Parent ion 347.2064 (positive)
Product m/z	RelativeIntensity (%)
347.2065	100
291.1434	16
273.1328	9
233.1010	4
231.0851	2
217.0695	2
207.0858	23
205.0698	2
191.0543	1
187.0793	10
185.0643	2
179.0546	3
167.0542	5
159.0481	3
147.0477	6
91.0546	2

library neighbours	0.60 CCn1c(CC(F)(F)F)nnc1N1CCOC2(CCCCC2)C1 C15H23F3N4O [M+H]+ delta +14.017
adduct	[M+H]+
formula	C16H25F3N4O
precursor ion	C16H26F3N4O+
fragments	291.1434 C12H18F3N4O+; 273.1328 C12H16F3N4+; 233.1010 C9H12F3N4+; 207.0858 C7H10F3N4+; 187.0793 C7H9F2N4+; 179.0546 C5H6F3N4+; 159.0481 C5H5F2N4+
smiles	C(C)(C)Cn1c(CC(F)(F)F)nnc1N1CC(C)OC2(CCC2)C1
instrument	Bruker timsTOF Pro 2
collision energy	20/40/60 eV combined
ccs	177.5
